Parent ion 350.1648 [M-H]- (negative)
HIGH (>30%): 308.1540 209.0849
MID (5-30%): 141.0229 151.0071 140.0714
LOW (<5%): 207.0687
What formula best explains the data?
C18H26ClN3O2
Annotated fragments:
308.1540 C16H23ClN3O-; 209.0849 C11H14ClN2-; 151.0071 C7H4ClN2-; 141.0229 C6H6ClN2-; 140.0714 C7H10NO2-
Proposed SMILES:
CC(=O)NC(C(=O)Nc1cc(Cl)ccc1N1CCCCC1)C(C)C
Instrument:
Bruker timsTOF Pro 2
Collision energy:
40 eV
Collision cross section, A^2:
186.7
